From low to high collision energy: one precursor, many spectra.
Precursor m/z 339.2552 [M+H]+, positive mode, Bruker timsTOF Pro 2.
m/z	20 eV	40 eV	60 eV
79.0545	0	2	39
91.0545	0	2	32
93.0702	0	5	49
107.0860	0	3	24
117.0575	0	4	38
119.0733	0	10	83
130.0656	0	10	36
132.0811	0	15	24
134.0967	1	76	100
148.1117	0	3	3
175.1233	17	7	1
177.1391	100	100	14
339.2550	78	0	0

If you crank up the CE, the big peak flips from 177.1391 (C11H17N2+) to 134.0967 (C9H12N+).
Formula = C21H30N4
Smiles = CC(C)c1cccc(CN(C)CC2CCN(C)C2c2cccnc2)n1
